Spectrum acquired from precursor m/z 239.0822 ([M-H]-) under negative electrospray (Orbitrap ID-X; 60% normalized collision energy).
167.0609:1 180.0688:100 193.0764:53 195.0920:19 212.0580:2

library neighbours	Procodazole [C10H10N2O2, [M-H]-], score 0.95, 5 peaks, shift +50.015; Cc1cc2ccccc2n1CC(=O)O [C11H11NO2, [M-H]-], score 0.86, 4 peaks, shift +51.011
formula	C14H12N2O2
precursor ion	C14H11N2O2-
fragments	195.0920 C13H11N2-; 193.0764 C13H9N2-; 180.0688 C12H8N2-
neutral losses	CO2 (carbon dioxide) to 195.0920; CH2O2 (formic acid (or H2O + CO)) to 193.0764
name	3-(9H-pyrido(3,4-b)indol-1-yl)propanoic acid
smiles	O=C(O)CCc1nccc2c1[nH]c1ccccc12
main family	Simaroubaceae
